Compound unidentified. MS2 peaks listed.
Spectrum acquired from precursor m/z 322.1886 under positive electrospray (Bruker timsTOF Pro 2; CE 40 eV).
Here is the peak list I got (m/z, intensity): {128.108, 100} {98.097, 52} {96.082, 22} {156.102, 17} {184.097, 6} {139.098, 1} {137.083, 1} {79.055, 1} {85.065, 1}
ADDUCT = [M+H]+
FORMULA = C15H23N5O3
SMILES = COC1CCCCN(CC(=O)N2CCn3nc(C)nc3C2)C1=O
